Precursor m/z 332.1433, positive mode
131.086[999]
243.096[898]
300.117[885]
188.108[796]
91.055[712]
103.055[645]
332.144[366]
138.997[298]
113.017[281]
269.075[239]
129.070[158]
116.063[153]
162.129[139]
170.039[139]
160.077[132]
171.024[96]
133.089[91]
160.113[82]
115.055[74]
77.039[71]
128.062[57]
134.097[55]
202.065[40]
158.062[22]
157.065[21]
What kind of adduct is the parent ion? [M+H]+. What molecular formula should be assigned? C17H21N3O2S. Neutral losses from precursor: CH4O (methanol) to 300.117. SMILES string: COCc1csc(NC(=O)N(C)CC2(c3ccccc3)CC2)n1. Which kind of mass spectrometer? Bruker timsTOF Pro 2. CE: 20/40/60 eV combined. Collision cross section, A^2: 173.8.
